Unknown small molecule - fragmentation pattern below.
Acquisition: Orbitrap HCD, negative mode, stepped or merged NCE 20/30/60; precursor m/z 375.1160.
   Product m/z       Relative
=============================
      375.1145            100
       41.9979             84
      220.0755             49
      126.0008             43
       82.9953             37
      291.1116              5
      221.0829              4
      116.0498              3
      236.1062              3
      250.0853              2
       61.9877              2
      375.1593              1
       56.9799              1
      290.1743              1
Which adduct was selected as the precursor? [M-H]-
Candidate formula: C22H20N2O2S
Predicted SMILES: COc1ccc(C(CNC(=O)c2cccs2)c2c[nH]c3ccccc23)cc1
Name: N-[2-(1H-indol-3-yl)-2-(4-methoxyphenyl)ethyl]thiophene-2-carboxamide
